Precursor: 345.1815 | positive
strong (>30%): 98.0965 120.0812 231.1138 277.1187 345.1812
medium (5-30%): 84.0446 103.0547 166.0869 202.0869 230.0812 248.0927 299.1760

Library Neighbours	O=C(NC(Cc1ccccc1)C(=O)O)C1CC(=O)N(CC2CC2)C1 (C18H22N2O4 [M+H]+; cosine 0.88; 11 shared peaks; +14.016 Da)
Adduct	[M+H]+
Neutral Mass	344.1736
Candidate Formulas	C12H21F5N6 (-1.6 ppm), C19H24N2O4 (+1.8 ppm), C16H28N2O4S (-8.0 ppm); 52 CHNOPSFCl formulas within 10 ppm
Formula	C19H24N2O4
Groups	carboxylic acid, amide, lactam, benzene ring
Smiles	O=C(NC(Cc1ccccc1)C(=O)O)C1CC(=O)N(C2CCCC2)C1
Instrument	Bruker timsTOF Pro 2
Collision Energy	20/40/60 eV combined
Ccs	184.2
